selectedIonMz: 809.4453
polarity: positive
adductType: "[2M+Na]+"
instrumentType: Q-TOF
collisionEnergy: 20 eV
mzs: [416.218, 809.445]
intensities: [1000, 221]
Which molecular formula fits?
C21H27N7O
Formula, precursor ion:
C42H54N14NaO2+
Label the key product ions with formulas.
416.218 C21H27N7NaO+
